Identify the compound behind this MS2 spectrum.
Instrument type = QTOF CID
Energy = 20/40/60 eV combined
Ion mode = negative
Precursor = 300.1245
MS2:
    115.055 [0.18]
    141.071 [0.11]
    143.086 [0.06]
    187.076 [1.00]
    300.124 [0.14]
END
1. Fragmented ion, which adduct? [M-H]-
2. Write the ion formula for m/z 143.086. C11H11-
3. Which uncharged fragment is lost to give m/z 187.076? C5H7NO2
4. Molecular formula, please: C17H19NO4
5. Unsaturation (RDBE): 9
6. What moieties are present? carboxylic acid, amide, benzene ring, morpholine
7. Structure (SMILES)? O=C(O)C1COCCN1C(=O)C1CC12CCc1ccccc12
